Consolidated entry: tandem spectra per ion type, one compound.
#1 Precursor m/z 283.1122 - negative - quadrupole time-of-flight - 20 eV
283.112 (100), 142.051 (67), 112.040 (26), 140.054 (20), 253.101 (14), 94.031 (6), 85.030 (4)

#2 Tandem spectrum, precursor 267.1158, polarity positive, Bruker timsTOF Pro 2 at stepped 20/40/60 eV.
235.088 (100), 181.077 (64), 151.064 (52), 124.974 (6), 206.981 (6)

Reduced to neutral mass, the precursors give 284.1195 from 283.1122 as [M-H]-; 284.1191 from 267.1158 as [M+H-H2O]+.
FORMULA	C13H20N2O3S
FRAGMENTS	from the [M+H-H2O]+ precursor, 235.088 C12H15N2OS+
SMILES	CC(C)(C)c1ncc(C(=O)NCC2(CO)COC2)s1
NAME	2-tert-butyl-N-{[3-(hydroxymethyl)oxetan-3-yl]methyl}-1,3-thiazole-5-carboxamide
